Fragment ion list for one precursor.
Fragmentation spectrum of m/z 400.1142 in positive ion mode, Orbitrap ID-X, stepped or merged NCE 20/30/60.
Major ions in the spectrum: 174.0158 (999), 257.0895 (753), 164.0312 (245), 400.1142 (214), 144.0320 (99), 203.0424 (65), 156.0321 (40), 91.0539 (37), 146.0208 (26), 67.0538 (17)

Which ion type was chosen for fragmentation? [M+H]+. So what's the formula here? C17H17ClF3N5O. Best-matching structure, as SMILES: CN(c1ncc(Cl)cn1)C1CCN(C(=O)c2ccc(C(F)(F)F)nc2)CC1. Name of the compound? 5-chloro-N-methyl-N-{1-[6-(trifluoromethyl)pyridine-3-carbonyl]piperidin-4-yl}pyrimidin-2-amine.
